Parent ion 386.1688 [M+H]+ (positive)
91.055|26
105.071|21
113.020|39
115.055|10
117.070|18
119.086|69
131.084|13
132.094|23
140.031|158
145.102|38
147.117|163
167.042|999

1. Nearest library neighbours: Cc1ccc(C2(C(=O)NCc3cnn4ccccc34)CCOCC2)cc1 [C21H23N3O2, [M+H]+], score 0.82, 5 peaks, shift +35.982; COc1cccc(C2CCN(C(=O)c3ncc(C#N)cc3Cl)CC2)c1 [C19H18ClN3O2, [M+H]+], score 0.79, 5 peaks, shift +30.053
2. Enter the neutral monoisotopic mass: 385.1602
3. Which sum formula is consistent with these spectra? C21H21F2N3O2
4. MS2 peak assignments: 167.042 C8H5F2N2+; 147.117 C11H15+
5. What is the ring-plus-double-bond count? 12
6. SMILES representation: Cc1cc(C)c(CCNC(=O)Cn2c(=O)cnc3cc(F)c(F)cc32)c(C)c1
7. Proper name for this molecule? 2-(6,7-difluoro-2-oxo-1,2-dihydroquinoxalin-1-yl)-N-[2-(2,4,6-trimethylphenyl)ethyl]acetamide
8. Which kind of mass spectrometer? Bruker timsTOF Pro 2
9. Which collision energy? 60 eV
10. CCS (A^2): 180.8
